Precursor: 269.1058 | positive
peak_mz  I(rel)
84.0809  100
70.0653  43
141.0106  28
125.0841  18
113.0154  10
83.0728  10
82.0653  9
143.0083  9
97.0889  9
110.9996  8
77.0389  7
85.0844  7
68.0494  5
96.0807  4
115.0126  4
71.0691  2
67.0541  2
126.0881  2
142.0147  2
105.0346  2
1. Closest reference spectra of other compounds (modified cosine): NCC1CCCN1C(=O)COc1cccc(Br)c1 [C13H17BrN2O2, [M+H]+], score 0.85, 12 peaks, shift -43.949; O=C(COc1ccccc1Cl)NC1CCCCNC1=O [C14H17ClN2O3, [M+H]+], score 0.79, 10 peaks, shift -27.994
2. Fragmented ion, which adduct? [M+H]+
3. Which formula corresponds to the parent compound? C13H17ClN2O2
4. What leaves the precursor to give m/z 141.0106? C6H12N2O
5. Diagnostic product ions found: 77.0389 = phenyl; 70.0653 = pyrrolinium (proline/pyrrolidine immonium)
6. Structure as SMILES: NCC1CCCN1C(=O)COc1ccccc1Cl
7. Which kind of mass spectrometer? Bruker timsTOF Pro 2
8. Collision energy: 40 eV
9. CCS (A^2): 163.3
